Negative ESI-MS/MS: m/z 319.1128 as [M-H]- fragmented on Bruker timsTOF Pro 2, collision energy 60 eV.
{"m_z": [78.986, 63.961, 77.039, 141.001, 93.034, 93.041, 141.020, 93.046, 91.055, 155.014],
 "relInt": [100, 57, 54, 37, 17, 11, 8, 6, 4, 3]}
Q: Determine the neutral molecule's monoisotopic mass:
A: 320.1195
Q: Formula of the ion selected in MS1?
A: C16H19N2O3S-
Q: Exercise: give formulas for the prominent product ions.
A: 78.986 CH3O2S-, 77.039 C6H5-, 63.961 O2S-
Q: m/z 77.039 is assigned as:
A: C6H5-
Q: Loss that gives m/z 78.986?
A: C15H16N2O
Q: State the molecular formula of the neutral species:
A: C16H20N2O3S
Q: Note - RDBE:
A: 8
Q: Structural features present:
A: amide, benzene ring
Q: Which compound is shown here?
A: N-[1-(benzenesulfonyl)butan-2-yl]-1-methyl-1H-pyrrole-2-carboxamide
Q: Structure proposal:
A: CCC(CS(=O)(=O)c1ccccc1)NC(=O)c1cccn1C
